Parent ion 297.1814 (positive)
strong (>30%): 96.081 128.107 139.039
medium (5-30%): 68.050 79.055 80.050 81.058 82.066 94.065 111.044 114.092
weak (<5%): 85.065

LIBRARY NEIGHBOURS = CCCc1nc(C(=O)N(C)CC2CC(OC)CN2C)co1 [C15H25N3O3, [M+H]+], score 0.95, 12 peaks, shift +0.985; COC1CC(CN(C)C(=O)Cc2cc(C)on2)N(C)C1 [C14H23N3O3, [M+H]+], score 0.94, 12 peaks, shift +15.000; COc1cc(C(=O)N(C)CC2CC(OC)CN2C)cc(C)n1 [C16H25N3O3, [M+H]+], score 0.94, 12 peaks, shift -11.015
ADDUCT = [M+H]+
FORMULA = C15H24N2O4
FRAGMENTS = 139.039 C7H7O3+, 128.107 C7H14NO+, 96.081 C6H10N+
RDBE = 5
SMILES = COCc1ccc(C(=O)N(C)CC2CC(OC)CN2C)o1
INSTRUMENT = Bruker timsTOF Pro 2
COLLISION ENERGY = 40 eV
CCS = 168.8
